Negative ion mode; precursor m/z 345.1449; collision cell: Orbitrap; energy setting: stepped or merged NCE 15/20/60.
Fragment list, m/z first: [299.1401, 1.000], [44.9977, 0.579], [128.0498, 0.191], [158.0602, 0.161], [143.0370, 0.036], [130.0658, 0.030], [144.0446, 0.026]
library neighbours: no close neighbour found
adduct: [M+HCOO]-
formula: C17H20N2O3
fragments: 299.1401 C17H19N2O3-; 158.0602 C10H8NO-; 143.0370 C9H5NO-; 130.0658 C9H8N-; 128.0498 C9H6N-
groups: amide; methoxy; benzene ring; pyridine
smiles: COc1ccc2nccc(C(=O)NCC3CCOCC3)c2c1
